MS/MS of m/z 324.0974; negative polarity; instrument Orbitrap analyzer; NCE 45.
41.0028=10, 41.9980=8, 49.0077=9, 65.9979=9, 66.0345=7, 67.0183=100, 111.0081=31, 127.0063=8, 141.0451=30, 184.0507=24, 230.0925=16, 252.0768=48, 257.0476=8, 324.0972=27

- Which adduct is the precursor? [M-H]-
- Elemental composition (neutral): C17H15N3O4
- Molecular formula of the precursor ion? C17H14N3O4-
- Annotate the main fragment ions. 252.0768 C14H10N3O2-; 141.0451 C9H5N2-; 67.0183 C4H3O-
- Do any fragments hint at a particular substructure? 41.9980 = cyanate
- Annotation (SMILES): O(CC)C(=O)c1cnn(-c2ccccc2)c1NC(=O)c1ccco1
